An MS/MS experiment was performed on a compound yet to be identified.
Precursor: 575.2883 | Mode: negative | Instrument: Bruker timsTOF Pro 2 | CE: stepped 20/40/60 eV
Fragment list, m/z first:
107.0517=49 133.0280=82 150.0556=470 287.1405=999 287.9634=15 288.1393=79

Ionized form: [2M-H]-. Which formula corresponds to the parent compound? C16H20N2O3. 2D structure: CC1CC1N1CC(NC(=O)Cc2ccccc2O)CC1=O.
